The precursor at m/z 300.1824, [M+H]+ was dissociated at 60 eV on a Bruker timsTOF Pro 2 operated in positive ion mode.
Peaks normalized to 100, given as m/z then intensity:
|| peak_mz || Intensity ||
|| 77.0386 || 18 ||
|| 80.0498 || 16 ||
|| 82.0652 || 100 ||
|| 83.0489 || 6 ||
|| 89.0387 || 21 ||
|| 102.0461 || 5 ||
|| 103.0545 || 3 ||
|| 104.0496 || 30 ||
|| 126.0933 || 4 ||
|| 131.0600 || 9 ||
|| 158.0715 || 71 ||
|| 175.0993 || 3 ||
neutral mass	299.1746
precursor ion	C16H22N5O+
formula	C16H21N5O
rdbe	9
smiles	O=C(CC1CCNCC1)NCc1cccc(-n2cncn2)c1
name	2-(piperidin-4-yl)-N-{[3-(1H-1,2,4-triazol-1-yl)phenyl]methyl}acetamide
